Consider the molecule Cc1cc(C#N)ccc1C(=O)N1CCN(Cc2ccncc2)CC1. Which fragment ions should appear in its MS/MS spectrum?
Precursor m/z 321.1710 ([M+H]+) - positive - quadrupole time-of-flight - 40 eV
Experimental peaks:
80.050;497 = C5H6N+
89.039;34 = C7H5+
93.058;32 = C6H7N+
106.066;28 = C7H8N+
116.050;268 = C8H6N+
144.045;1000 = C9H6NO+
187.088;41 = C11H11N2O+
213.103;38 = C13H13N2O+
Ion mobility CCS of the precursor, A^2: 195.4
